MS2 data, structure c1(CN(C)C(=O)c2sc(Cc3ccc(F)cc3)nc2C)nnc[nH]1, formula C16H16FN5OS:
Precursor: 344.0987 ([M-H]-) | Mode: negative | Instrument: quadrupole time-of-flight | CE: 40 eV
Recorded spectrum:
- 70.997 | 100.0
- 111.067 | 7.2
- 134.041 | 2.9
- 206.045 | 88.4
- 263.067 | 2.9
CCS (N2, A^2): 181.0
